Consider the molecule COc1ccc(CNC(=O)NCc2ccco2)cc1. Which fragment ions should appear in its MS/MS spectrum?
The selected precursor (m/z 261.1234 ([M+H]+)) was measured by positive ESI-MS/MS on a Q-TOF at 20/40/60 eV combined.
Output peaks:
+++, >30% at m/z 121.0654 [C8H9O+].
++, 5-30% at m/z 77.0395 [C6H5+]	78.0478 [C6H6+]	91.0552 [C7H7+].
+, <5% at m/z 81.0349 [C5H5O+]	106.0422 [C7H6O+].
Ion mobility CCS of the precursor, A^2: 233.2
